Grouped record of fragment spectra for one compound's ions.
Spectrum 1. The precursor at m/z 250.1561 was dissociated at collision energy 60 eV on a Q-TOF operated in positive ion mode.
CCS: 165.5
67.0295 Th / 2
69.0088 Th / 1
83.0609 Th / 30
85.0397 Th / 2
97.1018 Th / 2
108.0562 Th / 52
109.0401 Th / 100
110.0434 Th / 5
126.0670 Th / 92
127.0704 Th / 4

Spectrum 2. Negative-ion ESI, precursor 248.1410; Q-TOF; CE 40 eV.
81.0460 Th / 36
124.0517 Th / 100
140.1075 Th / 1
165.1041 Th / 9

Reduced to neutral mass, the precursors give 249.1488 from 250.1561 as [M+H]+; 249.1483 from 248.1410 as [M-H]-.
Formula	C13H19N3O2
Fragments	from the [M+H]+ precursor, 126.0670 C5H8N3O+, 109.0401 C5H5N2O+, 108.0562 C5H6N3+, 83.0609 C4H7N2+
Smiles	Cc1cc(NC(=O)CC2CCCCC2)nc(=O)[nH]1
